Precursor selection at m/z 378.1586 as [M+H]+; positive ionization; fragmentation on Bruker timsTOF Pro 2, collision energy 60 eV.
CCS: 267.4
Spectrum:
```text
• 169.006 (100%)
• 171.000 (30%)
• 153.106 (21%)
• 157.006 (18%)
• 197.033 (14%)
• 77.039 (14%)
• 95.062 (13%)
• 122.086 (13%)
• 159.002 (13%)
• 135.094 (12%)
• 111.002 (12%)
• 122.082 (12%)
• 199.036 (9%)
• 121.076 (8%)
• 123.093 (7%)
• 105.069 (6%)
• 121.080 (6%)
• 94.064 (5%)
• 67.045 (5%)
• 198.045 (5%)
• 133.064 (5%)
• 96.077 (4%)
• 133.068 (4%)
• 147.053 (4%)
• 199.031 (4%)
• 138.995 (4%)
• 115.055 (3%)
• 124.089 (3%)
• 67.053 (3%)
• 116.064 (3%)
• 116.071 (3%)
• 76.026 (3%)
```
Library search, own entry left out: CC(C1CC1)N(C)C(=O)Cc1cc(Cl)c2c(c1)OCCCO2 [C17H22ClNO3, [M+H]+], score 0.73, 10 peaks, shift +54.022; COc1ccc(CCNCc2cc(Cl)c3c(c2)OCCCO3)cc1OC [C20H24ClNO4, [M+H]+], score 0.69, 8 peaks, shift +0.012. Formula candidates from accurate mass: C19H24ClN3O3 (+1.9 ppm), C9H25ClFN9O2S (-3.0 ppm), C17H28FNO3S2 (+4.9 ppm), C11H29FN5O2PS2 (+7.7 ppm), C15H20ClN9O (+9.0 ppm); 95 CHNOPSFCl formulas within 10 ppm. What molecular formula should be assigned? C19H24ClN3O3. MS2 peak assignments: 169.006 C8H6ClO2+, 157.006 C7H6ClO2+, 122.086 C7H10N2+, 95.062 C5H7N2+, 77.039 C6H5+. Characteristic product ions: 77.039 = phenyl. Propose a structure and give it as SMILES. Cn1cc(C2OCCC2CNCc2cc(Cl)c3c(c2)OCCCO3)cn1.
